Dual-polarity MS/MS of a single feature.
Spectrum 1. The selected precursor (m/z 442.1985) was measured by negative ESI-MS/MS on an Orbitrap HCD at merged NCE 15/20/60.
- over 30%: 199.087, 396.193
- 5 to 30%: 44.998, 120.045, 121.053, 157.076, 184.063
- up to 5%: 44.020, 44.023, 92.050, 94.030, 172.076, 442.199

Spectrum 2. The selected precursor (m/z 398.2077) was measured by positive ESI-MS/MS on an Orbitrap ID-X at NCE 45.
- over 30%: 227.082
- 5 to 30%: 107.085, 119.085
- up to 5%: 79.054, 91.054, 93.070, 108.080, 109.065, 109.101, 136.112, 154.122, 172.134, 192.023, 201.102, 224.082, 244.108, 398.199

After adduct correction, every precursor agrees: 397.2003 from 442.1985 as [M+HCOO]-; 397.2004 from 398.2077 as [M+H]+.
formula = C22H27N3O4
fragments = from the [M+H]+ precursor, 227.082 C13H11N2O2+, 201.102 C12H13N2O+, 119.085 C9H11+, 107.085 C8H11+, 91.054 C7H7+
smiles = Cc1cc(Oc2ccncc2)ccc1NC(=O)NCC12CCC(CO)(CC1)OC2
